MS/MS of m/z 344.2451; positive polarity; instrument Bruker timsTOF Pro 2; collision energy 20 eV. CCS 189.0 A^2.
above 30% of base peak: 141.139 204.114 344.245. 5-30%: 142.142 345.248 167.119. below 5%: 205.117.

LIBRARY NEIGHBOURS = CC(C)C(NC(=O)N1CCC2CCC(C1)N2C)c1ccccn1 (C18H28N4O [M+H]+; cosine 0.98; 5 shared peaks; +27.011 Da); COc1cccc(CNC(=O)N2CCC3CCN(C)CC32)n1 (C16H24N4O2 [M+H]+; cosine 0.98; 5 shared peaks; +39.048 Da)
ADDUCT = [M+H]+
CANDIDATE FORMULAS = C11H31ClFN9 (+0.9 ppm), C19H29N5O (+1.8 ppm), C19H37NS2 (+3.2 ppm); 11 CHNOPSFCl formulas within 10 ppm
FORMULA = C19H29N5O
PRECURSOR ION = C19H30N5O+
FRAGMENTS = 204.114 C11H14N3O+, 167.119 C9H15N2O+, 141.139 C8H17N2+
SMILES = C1(NC(=O)N2CCC3CCC(C2)N3C)CCN(c2ccccn2)CC1
